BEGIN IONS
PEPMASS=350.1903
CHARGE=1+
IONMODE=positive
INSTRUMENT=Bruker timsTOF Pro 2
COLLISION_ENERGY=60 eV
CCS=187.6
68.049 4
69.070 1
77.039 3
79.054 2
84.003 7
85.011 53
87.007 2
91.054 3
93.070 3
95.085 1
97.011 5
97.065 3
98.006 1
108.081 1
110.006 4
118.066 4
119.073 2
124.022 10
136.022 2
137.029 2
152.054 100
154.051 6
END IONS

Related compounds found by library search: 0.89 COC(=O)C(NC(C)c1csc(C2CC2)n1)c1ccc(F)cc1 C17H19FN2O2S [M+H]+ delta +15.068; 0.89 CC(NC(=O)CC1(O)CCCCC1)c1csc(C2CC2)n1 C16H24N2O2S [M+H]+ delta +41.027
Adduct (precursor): [M+H]+
What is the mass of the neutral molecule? 349.1824
Formula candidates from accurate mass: C18H27N3O2S (+1.8 ppm), C16H32NO3PS (-2.9 ppm), C16H29FNO4P (+3.4 ppm), C16H26F3N3S (+8.8 ppm); 40 CHNOPSFCl formulas within 10 ppm
Neutral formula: C18H27N3O2S
Assign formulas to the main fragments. 152.054 C8H10NS+; 124.022 C6H6NS+; 118.066 C8H8N+; 110.006 C5H4NS+; 97.065 C6H9O+; 97.011 C5H5S+; 91.054 C7H7+; 68.049 C4H6N+
What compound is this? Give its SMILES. CC(NC(=O)NC1C2CCCOC2C1(C)C)c1csc(C2CC2)n1
Chemical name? 1-[1-(2-cyclopropyl-1,3-thiazol-4-yl)ethyl]-3-{8,8-dimethyl-2-oxabicyclo[4.2.0]octan-7-yl}urea
